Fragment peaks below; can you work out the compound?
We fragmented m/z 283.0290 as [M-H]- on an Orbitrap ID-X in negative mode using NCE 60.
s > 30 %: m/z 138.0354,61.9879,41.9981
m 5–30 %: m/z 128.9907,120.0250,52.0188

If [M-H]- is correct, the neutral compound is 283.0290 + 1.0073 = 284.0363 Da.
Of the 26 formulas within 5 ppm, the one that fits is C12H10ClFN2O3 (-0.4 ppm, RDBE 8).
Reading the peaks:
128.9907 C6H3ClF-, loss of C6H6N2O3
120.0250 C7H3FN-, loss of C5H6ClNO3
52.0188 C3H2N-, loss of C9H7ClFNO3
41.9981 CNO-, loss of C11H9ClFNO2; cyanate
Verdict: O=C(O)C1=NN(Cc2ccc(F)cc2Cl)C(=O)CC1 (formula C12H10ClFN2O3).
